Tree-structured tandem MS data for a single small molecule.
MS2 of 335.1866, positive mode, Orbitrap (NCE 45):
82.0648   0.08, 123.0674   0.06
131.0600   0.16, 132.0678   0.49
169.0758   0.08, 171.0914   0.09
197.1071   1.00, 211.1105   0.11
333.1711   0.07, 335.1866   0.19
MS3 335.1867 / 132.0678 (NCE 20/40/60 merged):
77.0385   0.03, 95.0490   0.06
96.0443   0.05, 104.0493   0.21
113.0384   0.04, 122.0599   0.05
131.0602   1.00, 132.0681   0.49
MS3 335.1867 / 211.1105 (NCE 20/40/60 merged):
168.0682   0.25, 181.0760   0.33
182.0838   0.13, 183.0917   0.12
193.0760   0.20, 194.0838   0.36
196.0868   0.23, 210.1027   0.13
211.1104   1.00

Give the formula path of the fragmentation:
C20H23N4O+, minus C12H15N2O gives C8H8N2+
C20H23N4O+, minus C7H10NO gives C13H13N3+
Which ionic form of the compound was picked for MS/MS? [M+H]+. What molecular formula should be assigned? C20H22N4O. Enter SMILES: Cn1ccc(CN2CCC(c3ccc4cccnc4n3)CC2)cc1=O.
